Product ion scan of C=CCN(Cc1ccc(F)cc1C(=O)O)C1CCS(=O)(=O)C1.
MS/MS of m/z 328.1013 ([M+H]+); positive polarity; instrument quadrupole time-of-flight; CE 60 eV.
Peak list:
30-100% at m/z 77.039, 97.045, 151.020, 153.036.
5-30% at m/z 95.030, 109.045, 123.025, 125.040.
0-5% at m/z 75.024, 105.035.
Ion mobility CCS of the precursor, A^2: 168.9
